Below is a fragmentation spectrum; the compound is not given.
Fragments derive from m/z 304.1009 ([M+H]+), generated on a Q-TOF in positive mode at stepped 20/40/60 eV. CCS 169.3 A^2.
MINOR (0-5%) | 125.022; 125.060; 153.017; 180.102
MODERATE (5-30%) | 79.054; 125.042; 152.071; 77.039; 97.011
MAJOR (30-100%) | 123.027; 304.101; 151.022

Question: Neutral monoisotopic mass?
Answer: 303.0929
Question: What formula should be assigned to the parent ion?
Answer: C16H18NO3S+
Question: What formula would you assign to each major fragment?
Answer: 151.022 C8H7OS+, 123.027 C7H7S+, 79.054 C6H7+
Question: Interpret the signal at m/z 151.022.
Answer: C8H7OS+
Question: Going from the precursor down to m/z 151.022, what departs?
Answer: C8H11NO2
Question: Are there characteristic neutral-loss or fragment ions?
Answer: 77.039 = phenyl
Question: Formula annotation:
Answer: C16H17NO3S
Question: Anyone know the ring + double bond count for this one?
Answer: 9
Question: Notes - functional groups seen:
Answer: amide, methoxy, benzene ring, thiophene
Question: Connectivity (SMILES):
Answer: COc1ccc(NC(=O)c2sccc2C2CC2)cc1OC
